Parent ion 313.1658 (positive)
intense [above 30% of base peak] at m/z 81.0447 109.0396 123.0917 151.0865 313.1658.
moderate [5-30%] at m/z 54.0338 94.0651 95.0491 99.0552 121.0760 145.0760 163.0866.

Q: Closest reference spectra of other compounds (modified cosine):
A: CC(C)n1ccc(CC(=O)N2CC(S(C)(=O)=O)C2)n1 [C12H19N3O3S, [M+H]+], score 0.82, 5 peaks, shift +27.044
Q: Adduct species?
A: [M+H]+
Q: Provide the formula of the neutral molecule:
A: C17H20N4O2
Q: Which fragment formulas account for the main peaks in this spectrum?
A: 151.0865 C8H11N2O+, 123.0917 C7H11N2+, 121.0760 C7H9N2+, 109.0396 C5H5N2O+, 81.0447 C4H5N2+
Q: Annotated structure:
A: C(=O)(Cc1ccn(C(C)C)n1)N1CCC(=O)Nc2ccccc21
Q: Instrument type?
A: Orbitrap ID-X, MSn scans merged into one pseudo-MS2
Q: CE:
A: stepped or merged NCE 20/30/40/60
